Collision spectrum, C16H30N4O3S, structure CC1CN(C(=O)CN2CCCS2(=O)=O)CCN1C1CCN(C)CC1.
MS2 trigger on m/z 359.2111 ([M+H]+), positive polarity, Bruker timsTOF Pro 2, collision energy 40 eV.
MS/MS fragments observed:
70.0658	7	C4H8N+
98.0970	100	C6H12N+
288.1380	6	C12H22N3O3S+
